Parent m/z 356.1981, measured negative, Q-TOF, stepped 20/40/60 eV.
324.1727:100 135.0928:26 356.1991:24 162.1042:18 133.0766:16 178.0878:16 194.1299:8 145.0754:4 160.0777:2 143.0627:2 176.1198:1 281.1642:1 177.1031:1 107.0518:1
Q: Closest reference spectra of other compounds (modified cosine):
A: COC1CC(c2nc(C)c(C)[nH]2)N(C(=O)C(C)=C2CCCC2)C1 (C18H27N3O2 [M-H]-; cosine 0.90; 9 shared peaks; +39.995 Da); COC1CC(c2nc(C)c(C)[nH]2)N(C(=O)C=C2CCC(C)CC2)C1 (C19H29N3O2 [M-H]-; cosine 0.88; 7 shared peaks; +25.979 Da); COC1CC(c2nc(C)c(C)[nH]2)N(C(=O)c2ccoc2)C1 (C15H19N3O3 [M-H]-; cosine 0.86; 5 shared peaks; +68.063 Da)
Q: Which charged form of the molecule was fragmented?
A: [M-H]-
Q: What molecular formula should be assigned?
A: C20H27N3O3
Q: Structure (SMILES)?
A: COc1cccc(CCC(=O)N2CC(OC)CC2c2nc(C)c(C)[nH]2)c1
Q: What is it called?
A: 1-[(2S,4R)-2-(4,5-dimethyl-1H-imidazol-2-yl)-4-methoxypyrrolidin-1-yl]-3-(3-methoxyphenyl)propan-1-one
